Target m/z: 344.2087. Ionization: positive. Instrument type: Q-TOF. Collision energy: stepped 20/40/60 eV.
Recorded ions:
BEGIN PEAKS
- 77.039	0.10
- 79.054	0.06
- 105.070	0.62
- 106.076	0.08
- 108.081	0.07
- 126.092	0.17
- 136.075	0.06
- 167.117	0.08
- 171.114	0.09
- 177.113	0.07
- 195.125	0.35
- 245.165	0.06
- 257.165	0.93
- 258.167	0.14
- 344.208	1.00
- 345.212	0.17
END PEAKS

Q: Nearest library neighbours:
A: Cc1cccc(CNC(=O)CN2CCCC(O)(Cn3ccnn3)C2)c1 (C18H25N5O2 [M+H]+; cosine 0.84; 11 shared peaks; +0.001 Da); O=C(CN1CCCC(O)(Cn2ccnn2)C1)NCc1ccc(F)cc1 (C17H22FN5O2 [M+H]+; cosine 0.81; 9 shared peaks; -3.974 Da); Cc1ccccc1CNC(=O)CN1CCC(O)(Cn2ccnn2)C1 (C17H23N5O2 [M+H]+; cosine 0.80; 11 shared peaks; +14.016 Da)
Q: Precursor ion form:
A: [M+H]+
Q: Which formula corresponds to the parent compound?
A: C18H25N5O2
Q: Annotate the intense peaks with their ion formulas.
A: 257.165 C16H21N2O+; 195.125 C9H15N4O+; 171.114 C8H15N2O2+; 167.117 C9H15N2O+; 126.092 C7H12NO+; 108.081 C7H10N+; 105.070 C8H9+; 77.039 C6H5+
Q: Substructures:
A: amide; alcohol; tertiary amine; benzene ring; piperidine
Q: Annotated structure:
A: Cc1ccc(CNC(=O)CN2CCCC(O)(Cn3ccnn3)C2)cc1
